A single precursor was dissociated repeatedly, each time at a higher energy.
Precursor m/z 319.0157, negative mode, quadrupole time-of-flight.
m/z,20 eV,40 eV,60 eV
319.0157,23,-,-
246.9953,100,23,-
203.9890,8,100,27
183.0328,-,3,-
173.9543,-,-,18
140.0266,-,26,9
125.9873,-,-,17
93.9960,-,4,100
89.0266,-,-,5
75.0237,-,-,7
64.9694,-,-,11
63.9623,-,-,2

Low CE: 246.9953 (C8H8ClN2O3S-) most intense. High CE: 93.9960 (CH4NO2S-) most intense.
Identify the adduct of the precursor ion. [M-H]-. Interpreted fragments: 246.9953 C8H8ClN2O3S-; 203.9890 C7H7ClNO2S-; 173.9543 C6H3ClO2S-; 93.9960 CH4NO2S-; 64.9694 HO2S-. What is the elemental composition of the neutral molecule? C11H13ClN2O5S. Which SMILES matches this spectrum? CN(CCC(=O)O)S(=O)(=O)c1cc(Cl)cc(C(N)=O)c1.
